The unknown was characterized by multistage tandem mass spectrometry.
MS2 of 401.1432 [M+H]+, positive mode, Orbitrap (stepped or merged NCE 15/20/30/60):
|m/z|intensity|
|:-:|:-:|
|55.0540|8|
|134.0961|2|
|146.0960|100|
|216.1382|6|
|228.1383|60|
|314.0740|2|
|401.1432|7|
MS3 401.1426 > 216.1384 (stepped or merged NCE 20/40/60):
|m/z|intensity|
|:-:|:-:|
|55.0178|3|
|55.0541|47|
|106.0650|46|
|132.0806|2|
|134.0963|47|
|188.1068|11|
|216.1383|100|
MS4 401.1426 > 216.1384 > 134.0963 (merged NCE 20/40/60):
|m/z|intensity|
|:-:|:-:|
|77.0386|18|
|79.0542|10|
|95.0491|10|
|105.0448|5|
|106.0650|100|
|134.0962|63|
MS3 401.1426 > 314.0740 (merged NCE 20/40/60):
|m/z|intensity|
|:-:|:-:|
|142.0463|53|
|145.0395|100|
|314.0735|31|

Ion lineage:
C22H23ClFN2O2+ -(C8H5ClFNO)-> C14H18NO+ -(C5H6O)-> C9H12N+
Formula: C22H22ClFN2O2
Name: 2-CHLORO-N-[(1-CYCLOBUTANECARBONYL-1,2,3,4-TETRAHYDROQUINOLIN-6-YL)METHYL]-5-FLUOROBENZAMIDE
Smiles: O=C(NCc1ccc2c(c1)CCCN2C(=O)C1CCC1)c1cc(F)ccc1Cl
